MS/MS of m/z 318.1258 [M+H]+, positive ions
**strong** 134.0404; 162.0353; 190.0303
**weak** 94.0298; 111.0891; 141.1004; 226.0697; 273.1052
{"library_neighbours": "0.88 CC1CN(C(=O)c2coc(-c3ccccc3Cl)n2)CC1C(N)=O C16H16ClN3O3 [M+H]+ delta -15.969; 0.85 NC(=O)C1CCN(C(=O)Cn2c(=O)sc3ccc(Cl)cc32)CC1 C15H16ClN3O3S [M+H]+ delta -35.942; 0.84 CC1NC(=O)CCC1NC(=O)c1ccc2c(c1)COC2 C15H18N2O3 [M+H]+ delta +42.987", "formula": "C16H16FN3O3", "fragments": "190.0303 C10H5FNO2+, 162.0353 C9H5FNO+, 134.0404 C8H5FN+", "rdbe": "10", "smiles": "CC1CN(C(=O)c2cc(=O)[nH]c3cc(F)ccc23)CC1C(N)=O", "instrument": "Bruker timsTOF Pro 2", "collision_energy": "40 eV", "ccs": "172.4"}
